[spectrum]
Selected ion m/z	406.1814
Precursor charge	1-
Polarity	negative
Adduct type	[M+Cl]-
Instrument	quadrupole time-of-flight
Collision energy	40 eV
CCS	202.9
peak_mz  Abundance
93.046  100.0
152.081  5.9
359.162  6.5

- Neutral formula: C20H26FN5O
- Identify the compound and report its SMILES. CCN1CCN(c2ccc(F)cc2C(C)NC(=O)Nc2cccnc2)CC1
